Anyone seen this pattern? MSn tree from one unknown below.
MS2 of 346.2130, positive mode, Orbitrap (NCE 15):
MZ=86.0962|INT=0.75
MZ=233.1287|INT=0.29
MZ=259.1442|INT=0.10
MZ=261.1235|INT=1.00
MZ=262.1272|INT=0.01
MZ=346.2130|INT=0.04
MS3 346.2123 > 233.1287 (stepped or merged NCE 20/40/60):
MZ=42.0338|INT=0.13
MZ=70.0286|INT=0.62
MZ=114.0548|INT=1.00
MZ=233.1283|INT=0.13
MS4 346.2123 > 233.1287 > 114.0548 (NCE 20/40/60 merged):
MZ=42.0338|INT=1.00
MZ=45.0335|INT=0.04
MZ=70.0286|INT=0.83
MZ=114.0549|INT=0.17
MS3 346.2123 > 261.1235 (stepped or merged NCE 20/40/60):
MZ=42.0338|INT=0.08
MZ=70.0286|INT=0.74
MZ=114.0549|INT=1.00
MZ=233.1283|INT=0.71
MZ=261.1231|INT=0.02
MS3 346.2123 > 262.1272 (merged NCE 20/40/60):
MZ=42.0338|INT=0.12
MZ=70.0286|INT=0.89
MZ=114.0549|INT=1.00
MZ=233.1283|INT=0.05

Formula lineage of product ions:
C19H28N3O3+ -(C6H11NO)-> C13H17N2O2+ -(C8H9N)-> C5H8NO2+
C19H28N3O3+ -(C5H11N)-> C14H17N2O3+
{"adduct": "[M+H]+", "formula": "C19H27N3O3", "smiles": "O=C(NC(Cc1ccccc1)C(=O)N1CCCCC1)N1CCOCC1"}
